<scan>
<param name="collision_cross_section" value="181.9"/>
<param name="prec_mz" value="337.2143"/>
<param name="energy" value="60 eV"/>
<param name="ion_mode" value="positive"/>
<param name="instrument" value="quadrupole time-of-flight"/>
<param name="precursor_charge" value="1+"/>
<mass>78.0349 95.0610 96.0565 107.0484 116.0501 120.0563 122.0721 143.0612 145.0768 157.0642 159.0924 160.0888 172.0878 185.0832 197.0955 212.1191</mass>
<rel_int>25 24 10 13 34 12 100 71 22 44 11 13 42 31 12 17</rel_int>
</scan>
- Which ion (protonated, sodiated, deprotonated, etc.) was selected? [M+H]+
- Exact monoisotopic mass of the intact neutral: 336.2062
- Formula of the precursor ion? C19H25N6+
- What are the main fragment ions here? 172.0878 C10H10N3+, 157.0642 C9H7N3+, 143.0612 C9H7N2+, 122.0721 C6H8N3+, 95.0610 C5H7N2+
- Label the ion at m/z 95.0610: C5H7N2+
- Precursor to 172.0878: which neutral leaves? C9H15N3
- Candidate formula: C19H24N6
- From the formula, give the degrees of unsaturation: 11
- Functional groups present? aniline nitrogen, benzene ring, pyrrolidine, pyrimidine
- State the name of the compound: 8-methyl-4-{2-[4-(2-methylpropyl)-4H-1,2,4-triazol-3-yl]pyrrolidin-1-yl}quinazoline
- Proposed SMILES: Cc1cccc2c(N3CCCC3c3nncn3CC(C)C)ncnc12
